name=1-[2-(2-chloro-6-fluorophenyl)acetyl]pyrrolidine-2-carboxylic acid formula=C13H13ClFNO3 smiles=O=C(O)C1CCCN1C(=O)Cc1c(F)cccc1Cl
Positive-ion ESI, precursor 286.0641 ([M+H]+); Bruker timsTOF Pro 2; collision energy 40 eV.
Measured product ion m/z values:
high, above 30% of base peak: 143.0067 [C7H5ClF+] | mid, 5-30%: 70.0659 [C4H8N+] 116.0712 [C5H10NO2+] | low, below 5%: 107.0299 [C7H4F+]
